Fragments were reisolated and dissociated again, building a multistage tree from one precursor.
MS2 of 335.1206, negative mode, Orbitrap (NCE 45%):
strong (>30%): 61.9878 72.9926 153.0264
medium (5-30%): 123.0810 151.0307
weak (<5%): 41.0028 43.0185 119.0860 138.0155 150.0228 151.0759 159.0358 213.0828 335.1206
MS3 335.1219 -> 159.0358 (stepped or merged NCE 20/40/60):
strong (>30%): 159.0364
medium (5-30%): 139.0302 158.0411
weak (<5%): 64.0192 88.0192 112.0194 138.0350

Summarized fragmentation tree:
C17H17F2N2O3- -(C8H13FO3)-> C9H4FN2-
1. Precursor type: [M-H]-
2. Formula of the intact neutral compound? C17H18F2N2O3
3. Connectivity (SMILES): N#Cc1cc(F)c(N2CCC(C3CCC(C(=O)O)O3)CC2)c(F)c1
